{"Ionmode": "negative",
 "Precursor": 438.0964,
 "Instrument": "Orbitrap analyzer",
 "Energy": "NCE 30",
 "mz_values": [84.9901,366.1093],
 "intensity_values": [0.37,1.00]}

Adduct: [M-H]-
Candidate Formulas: C24H16F3NO4 (+1.2 ppm), C20H15F2N7OS (+2.3 ppm), C20H23FNO5PS (+4.1 ppm), C16H21Cl2F6N3 (+4.6 ppm), C17H13F4N7O3 (+4.7 ppm); 127 CHNOPSFCl formulas within 5 ppm
Formula: C24H16F3NO4
Precursor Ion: C24H15F3NO4-
Rdbe: 16
Name: Tiplaxtinin
Smiles: O=C(O)C(=O)c1cn(Cc2ccccc2)c2ccc(-c3ccc(OC(F)(F)F)cc3)cc12
